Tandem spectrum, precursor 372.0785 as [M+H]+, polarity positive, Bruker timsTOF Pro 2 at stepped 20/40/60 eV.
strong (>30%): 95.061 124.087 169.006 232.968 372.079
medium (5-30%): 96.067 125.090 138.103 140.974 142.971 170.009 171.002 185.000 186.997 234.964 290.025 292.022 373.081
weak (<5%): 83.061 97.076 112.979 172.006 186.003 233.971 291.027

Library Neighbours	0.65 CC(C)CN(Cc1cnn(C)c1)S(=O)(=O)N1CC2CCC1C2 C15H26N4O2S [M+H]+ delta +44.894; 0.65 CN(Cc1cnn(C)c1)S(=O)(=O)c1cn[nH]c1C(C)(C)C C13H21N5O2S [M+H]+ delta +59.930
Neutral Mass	371.0707
Formula	C15H18ClN3O4S
Precursor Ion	C15H19ClN3O4S+
Fragments	290.025 C11H13ClNO4S+, 232.968 C8H6ClO4S+, 169.006 C8H6ClO2+, 124.087 C6H10N3+, 95.061 C5H7N2+
Groups	sulfonamide, benzene ring, pyrazole, aryl chloride
Smiles	CCN(Cc1cnn(C)c1)S(=O)(=O)c1cc2c(cc1Cl)OCCO2
